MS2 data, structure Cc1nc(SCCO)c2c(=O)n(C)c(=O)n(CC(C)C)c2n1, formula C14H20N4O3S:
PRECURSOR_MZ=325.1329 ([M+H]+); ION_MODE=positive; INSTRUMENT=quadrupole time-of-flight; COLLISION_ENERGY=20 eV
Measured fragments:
209.068/28
265.130/100
279.091/6 [C12H15N4O2S+]
307.122/3 [C14H19N4O2S+]
325.133/24 [C14H21N4O3S+]
CCS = 173.7
